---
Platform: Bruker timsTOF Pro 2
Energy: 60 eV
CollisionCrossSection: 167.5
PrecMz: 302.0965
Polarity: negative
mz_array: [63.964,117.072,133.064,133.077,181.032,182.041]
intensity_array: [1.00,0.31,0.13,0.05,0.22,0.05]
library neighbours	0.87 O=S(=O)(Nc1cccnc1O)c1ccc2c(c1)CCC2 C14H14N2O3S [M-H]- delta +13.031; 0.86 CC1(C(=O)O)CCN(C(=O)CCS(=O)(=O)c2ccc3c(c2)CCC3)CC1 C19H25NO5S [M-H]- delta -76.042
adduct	[M-H]-
candidate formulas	C14H19ClFNO3 (+0.1 ppm), C15H17N3O2S (-1.2 ppm), C7H16ClF2N7O2 (+5.2 ppm), C8H22N3O5PS (+6.6 ppm); 45 CHNOPSFCl formulas within 10 ppm
formula	C15H17N3O2S
smiles	O=S(=O)(Cc1nc(C2CC2)n[nH]1)c1ccc2c(c1)CCC2
